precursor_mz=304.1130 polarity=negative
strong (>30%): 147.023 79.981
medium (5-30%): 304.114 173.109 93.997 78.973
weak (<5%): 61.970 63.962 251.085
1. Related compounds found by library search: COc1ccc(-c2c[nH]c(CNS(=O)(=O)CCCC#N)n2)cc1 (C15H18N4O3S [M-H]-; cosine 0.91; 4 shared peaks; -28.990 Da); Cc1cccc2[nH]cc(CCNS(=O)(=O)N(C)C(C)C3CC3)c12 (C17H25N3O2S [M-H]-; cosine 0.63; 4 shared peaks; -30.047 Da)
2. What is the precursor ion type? [M-H]-
3. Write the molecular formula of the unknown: C15H19N3O2S
4. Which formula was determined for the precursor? C15H18N3O2S-
5. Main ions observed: 173.109 C11H13N2-; 147.023 C4H7N2O2S-; 79.981 H2NO2S-
6. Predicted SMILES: Cc1cccc2c(CCNS(=O)(=O)CCCC#N)c[nH]c12
7. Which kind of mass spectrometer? Bruker timsTOF Pro 2
8. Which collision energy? stepped 20/40/60 eV
9. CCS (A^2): 162.7
